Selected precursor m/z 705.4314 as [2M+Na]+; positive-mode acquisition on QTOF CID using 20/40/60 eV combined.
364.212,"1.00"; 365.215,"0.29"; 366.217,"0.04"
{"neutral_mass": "341.2216", "formula": "C19H27N5O"}
